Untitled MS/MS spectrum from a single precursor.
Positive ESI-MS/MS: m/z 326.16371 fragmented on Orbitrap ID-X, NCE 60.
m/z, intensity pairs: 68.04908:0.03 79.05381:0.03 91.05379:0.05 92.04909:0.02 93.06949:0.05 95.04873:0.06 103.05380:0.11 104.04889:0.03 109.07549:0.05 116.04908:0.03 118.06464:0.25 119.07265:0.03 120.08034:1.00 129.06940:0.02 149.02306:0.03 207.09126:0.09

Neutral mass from [M+H]+: 326.16371 - 1.0073 = 325.1564 Da.
Neutral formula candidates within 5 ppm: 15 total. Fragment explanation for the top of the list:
C16H24ClN3O2 +2.2 ppm, 95%
C15H24N3O3P +2.8 ppm, 95%
C12H17F2N9 -3.3 ppm, 95%
C22H19N3 -4.5 ppm, 95%
Candidate C22H19N3 preferred (-4.5 ppm, RDBE 15); candidates such as C12H17F2N9 achieve the same coverage only with more heteroatom kinds.
Interpreting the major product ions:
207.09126 C14H11N2+, loss of C8H9N
120.08034 C8H10N+, loss of C14H10N2
119.07265 C8H9N+, loss of C14H11N2
118.06464 C8H8N+, loss of C14H12N2
103.05380 C8H7+, loss of C14H13N3
91.05379 C7H7+, loss of C15H13N3; benzyl/tropylium
Final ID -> N#Cc1ccc(C2N(c3ccccc3)CCN2c2ccccc2)cc1 | C22H19N3
